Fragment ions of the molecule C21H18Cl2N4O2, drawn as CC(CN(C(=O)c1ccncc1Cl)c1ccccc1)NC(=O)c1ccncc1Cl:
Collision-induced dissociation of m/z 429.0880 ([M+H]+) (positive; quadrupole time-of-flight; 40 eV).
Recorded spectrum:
273.0795 / 14%, 272.0958 / 4%, 255.0684 / 4%, 233.0479 / 5%, 197.0483 / 34%,
139.9903 / 100%, 134.0969 / 16%, 111.9949 / 10%
CCS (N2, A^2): 199.9
